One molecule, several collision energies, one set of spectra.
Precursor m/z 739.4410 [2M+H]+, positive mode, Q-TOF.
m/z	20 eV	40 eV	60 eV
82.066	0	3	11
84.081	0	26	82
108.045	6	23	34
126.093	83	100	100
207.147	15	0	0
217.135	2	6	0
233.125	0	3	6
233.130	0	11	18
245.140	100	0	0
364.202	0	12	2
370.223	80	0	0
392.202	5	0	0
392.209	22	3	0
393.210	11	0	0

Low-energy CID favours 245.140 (C13H17N4O+), whereas high-energy CID favours 126.093 (C7H12NO+).
{"formula": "C20H27N5O2", "smiles": "C#CCCC1(CCNC(=O)c2ccc(C3CCCCN3C(C)=O)n2C)N=N1", "name": "5-(1-acetylpiperidin-2-yl)-N-{2-[3-(but-3-yn-1-yl)-3H-diazirin-3-yl]ethyl}-1-methyl-1H-pyrrole-2-carboxamide"}
